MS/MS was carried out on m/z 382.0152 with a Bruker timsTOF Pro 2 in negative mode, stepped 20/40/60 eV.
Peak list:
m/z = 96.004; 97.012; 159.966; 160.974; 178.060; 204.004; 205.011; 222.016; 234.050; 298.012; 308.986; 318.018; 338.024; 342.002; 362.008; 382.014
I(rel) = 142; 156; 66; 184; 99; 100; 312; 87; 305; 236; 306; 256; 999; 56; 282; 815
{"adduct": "[M-H]-", "formula": "C12H12F3N3O4S2", "smiles": "CCn1ncc(NS(=O)(=O)c2cc(C(=O)O)sc2C)c1C(F)(F)F"}
